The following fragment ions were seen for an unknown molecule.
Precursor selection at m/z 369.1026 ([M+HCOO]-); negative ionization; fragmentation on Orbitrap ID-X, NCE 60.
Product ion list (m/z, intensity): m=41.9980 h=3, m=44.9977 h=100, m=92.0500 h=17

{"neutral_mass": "324.1045", "precursor_ion": "C18H17N4O3S-", "fragments": "92.0500 C6H6N-", "diagnostic_ions": "41.9980 = cyanate", "formula": "C17H16N4OS", "rdbe": "12", "groups": "urea, benzene ring, pyridine, thiazole", "smiles": "O=C(NCCc1csc(-c2ccccn2)n1)Nc1ccccc1"}
